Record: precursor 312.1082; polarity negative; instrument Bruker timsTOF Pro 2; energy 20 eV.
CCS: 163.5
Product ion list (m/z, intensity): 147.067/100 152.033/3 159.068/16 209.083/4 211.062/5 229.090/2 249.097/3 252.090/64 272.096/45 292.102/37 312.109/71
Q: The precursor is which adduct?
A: [M-H]-
Q: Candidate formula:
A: C13H14F3N5O
Q: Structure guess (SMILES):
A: NC(=O)C1CN(c2nnc(C)c(C)c2C#N)CC1C(F)(F)F
